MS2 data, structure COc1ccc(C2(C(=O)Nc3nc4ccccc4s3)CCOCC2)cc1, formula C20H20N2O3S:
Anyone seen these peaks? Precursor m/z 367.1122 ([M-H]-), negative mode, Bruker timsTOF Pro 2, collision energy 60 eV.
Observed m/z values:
strong (>30%): 145.066 [C10H9O-]
medium (5-30%): 118.042 [C8H6O-] 148.010 [C7H4N2S-] 149.018 [C7H5N2S-] 175.076 [C11H11O2-]
weak (<5%): 133.066 [C9H9O-] 176.083 [C11H12O2-]
CCS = 194.2
